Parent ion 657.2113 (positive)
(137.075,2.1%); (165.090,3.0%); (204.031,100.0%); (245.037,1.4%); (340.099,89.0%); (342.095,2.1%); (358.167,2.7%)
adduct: [2M+Na]+
formula: C14H20FNO4S
smiles: COC(=O)C(C)CS(=O)(=O)NC(C)(C)c1cccc(F)c1
name: methyl 3-{[2-(3-fluorophenyl)propan-2-yl]sulfamoyl}-2-methylpropanoate
instrument: Bruker timsTOF Pro 2
collision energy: 40 eV
ccs: 238.9
